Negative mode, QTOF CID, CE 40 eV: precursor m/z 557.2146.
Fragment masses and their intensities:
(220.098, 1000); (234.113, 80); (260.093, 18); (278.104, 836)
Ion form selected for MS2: [2M-H]-
What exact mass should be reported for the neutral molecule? 279.1107
So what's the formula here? C14H17NO5
Elucidated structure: CC1(NC(=O)c2cccc(OCC(=O)O)c2)CCOC1
